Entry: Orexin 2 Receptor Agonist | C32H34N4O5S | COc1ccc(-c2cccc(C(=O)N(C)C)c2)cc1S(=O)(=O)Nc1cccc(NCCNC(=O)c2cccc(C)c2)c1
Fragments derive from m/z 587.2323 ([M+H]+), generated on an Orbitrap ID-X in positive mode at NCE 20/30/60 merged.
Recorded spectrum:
(91.054, 5) "C7H7+", (109.064, 4) "C7H9O+", (119.049, 29) "C8H7O+", (121.076, 15) "C7H9N2+", (133.076, 21) "C8H9N2+", (134.084, 29) "C8H10N2+", (162.091, 100) "C10H12NO+", (269.152, 13)
